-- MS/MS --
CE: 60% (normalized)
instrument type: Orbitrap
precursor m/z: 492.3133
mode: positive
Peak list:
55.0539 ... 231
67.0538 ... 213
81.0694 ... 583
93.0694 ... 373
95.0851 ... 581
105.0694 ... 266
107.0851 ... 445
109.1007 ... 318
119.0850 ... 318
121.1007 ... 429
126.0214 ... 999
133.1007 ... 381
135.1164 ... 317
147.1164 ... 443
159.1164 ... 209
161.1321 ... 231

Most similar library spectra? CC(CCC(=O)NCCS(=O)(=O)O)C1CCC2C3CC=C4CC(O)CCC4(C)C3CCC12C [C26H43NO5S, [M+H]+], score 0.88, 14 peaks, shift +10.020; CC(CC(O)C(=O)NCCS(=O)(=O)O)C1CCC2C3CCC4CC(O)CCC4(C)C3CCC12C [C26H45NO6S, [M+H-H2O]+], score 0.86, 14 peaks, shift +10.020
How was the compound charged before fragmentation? [M+H-2H2O]+
What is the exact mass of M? 527.3281
Which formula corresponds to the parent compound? C28H49NO6S
Proper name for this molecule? Tauro-Obeticholic acid
Propose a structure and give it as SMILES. CCC1C(O)C2C3CCC(C(C)CCC(=O)NCCS(=O)(=O)O)C3(C)CCC2C2(C)CCC(O)CC12
